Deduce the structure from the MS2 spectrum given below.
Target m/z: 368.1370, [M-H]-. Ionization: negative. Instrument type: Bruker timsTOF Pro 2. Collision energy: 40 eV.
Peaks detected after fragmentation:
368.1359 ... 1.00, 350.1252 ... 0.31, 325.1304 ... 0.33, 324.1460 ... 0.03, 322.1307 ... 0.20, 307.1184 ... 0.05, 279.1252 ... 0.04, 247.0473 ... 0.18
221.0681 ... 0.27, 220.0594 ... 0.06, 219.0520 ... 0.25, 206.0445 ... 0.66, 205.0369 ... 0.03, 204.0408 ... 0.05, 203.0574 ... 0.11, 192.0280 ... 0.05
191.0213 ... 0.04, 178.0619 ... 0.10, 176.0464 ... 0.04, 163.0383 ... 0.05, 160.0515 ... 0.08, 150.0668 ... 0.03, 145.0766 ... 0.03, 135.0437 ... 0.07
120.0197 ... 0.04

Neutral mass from [M-H]-: 368.1370 + 1.0073 = 369.1443 Da.
Formula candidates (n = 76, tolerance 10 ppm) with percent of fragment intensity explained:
C11H24F4N3O4P +0.6 ppm, 83%
C15H20FN5O5 -1.5 ppm, 84%
C18H19N5O4 +1.6 ppm, 94%
Formula C18H19N5O4 matches the most product ion signal (+1.6 ppm, 12 rings plus double bonds).
Interpretation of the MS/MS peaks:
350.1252 C18H16N5O3-, loss of water (H2O)
322.1307 C17H16N5O2-, loss of CH2O2
247.0473 C10H7N4O4-, loss of C8H11N
221.0681 C9H9N4O3-, loss of C9H9NO
219.0520 C9H7N4O3-, loss of C9H11NO
204.0408 C9H6N3O3-, loss of C9H12N2O
203.0574 C9H7N4O2-, loss of C9H11NO2
Our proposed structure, Cc1cccc(C)c1NC(=O)CCc1nc2c(=O)[nH]c(=O)n(C)c2nc1O, matches the formula C18H19N5O4.
